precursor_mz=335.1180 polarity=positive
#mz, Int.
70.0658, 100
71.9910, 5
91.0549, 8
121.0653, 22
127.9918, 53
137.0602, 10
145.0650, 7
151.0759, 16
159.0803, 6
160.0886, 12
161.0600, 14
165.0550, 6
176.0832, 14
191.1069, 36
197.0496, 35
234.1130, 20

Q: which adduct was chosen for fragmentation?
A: [M+H]+
Q: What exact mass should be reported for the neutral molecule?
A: 334.1100
Q: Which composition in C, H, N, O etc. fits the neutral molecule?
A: C15H18N4O3S
Q: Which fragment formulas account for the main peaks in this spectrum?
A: 197.0496 C7H9N4OS+; 191.1069 C12H15O2+; 127.9918 C3H2N3OS+; 121.0653 C8H9O+; 70.0658 C4H8N+
Q: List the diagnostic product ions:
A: 91.0549 = benzyl/tropylium; 70.0658 = pyrrolinium (proline/pyrrolidine immonium)
Q: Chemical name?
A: 2-(2,4-dimethoxyphenyl)-N-(1,2,3-thiadiazol-5-yl)pyrrolidine-1-carboxamide
Q: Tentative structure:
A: COc1ccc(C2CCCN2C(=O)Nc2cnns2)c(OC)c1
Q: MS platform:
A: Bruker timsTOF Pro 2
Q: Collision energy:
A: 20/40/60 eV combined
Q: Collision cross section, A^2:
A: 176.5
